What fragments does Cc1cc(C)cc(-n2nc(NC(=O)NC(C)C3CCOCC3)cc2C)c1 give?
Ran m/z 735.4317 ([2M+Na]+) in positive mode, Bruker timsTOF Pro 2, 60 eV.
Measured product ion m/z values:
ions = {224.117: (10, "C12H15N3Na+"), 250.096: (15, "C13H13N3NaO+"), 379.211: (100, "C20H28N4NaO2+")}
